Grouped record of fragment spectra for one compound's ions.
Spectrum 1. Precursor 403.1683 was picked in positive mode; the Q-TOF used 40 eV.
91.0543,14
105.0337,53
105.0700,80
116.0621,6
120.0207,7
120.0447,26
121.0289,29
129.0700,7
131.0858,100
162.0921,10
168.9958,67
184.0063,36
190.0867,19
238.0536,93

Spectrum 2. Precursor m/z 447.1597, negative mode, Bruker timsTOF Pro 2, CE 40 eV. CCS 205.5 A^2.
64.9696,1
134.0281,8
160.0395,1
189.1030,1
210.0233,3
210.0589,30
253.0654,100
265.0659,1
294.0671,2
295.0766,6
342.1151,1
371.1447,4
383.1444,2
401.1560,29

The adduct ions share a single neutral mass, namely 402.1610 from 403.1683 as [M+H]+, 402.1615 from 447.1597 as [M+HCOO]-.
Elemental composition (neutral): C21H26N2O4S. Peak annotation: from the [M+HCOO]- precursor, 401.1560 C21H25N2O4S-, 371.1447 C20H23N2O3S-, 253.0654 C11H13N2O3S-, 210.0589 C10H12NO2S-, 134.0281 C4H8NO2S-. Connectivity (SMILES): C(O)C(Cc1ccccc1C)NC(=O)c1cccc(S(=O)(=O)NCC2CC2)c1.
